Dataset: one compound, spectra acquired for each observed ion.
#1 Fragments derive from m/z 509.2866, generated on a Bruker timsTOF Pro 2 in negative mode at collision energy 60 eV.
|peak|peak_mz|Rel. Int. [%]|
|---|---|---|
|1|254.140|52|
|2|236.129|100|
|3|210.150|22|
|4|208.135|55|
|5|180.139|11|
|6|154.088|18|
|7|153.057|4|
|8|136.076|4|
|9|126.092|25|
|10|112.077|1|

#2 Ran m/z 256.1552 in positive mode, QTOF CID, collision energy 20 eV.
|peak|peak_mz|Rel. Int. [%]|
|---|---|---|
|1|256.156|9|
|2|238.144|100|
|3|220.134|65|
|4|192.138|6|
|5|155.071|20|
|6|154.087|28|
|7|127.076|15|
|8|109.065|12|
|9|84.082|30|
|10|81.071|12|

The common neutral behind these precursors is 255.1469 from 509.2866 as [2M-H]-, 255.1479 from 256.1552 as [M+H]+.
Molecular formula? C13H21NO4. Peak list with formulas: from the [M+H]+ precursor, 238.144 C13H20NO3+; 220.134 C13H18NO2+; 155.071 C8H11O3+; 154.087 C8H12NO2+; 84.082 C5H10N+. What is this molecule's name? 3-({[1-(hydroxymethyl)cyclopropyl]methyl}carbamoyl)cyclohexane-1-carboxylic acid. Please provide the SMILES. C1CCC(C(=O)NCC2(CO)CC2)CC1C(=O)O.
